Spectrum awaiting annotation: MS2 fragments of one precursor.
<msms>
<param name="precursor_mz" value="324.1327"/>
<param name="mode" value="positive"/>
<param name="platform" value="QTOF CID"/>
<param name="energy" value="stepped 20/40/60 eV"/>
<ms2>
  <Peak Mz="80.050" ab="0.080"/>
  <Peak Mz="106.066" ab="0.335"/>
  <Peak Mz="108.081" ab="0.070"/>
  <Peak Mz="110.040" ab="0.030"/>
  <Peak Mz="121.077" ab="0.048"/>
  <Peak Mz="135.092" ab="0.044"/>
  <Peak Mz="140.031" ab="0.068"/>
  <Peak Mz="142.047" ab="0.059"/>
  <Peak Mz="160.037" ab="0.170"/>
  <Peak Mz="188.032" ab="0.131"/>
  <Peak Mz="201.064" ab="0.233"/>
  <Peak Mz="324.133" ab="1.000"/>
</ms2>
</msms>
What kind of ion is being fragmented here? [M+H]+. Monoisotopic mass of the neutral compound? 323.1245. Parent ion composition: C16H17F3N3O+. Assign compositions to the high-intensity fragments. 201.064 C9H8F3N2+, 188.032 C8H5F3NO+, 160.037 C7H5F3N+, 108.081 C7H10N+, 106.066 C7H8N+. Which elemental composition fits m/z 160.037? C7H5F3N+. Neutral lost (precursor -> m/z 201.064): C7H9NO. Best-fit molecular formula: C16H16F3N3O. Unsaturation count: 9. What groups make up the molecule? amide; pyridine; trifluoromethyl. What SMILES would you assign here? Cc1nc(C(F)(F)F)ccc1C(=O)N(C)C(C)c1cccnc1.
